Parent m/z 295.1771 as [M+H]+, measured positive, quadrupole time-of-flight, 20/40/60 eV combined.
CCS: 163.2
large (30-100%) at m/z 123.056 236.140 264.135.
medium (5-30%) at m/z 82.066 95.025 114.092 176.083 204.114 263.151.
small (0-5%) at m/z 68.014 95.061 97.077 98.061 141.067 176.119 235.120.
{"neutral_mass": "294.1692", "candidate_formulas": "C14H22N4O3 (+2.2 ppm), C13H27ClN2O3 (-4.1 ppm), C9H23ClN8O (+5.1 ppm); 13 CHNOPSFCl formulas within 10 ppm", "formula": "C14H22N4O3", "precursor_ion": "C14H23N4O3+", "fragments": "264.135 C13H18N3O3+; 236.140 C12H18N3O2+; 123.056 C6H7N2O+", "neutral_losses": "CH5N (methylamine) to 264.135", "smiles": "CCn1ccnc1C(=O)N1CCCC1(COC)C(=O)NC", "name": "1-(1-ethyl-1H-imidazole-2-carbonyl)-2-(methoxymethyl)-N-methylpyrrolidine-2-carboxamide"}
